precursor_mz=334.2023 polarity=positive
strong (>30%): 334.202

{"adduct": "[M+H]+", "neutral_mass": "333.1953", "formula": "C20H23N5", "instrument": "Orbitrap ID-X", "collision_energy": "NCE 20"}
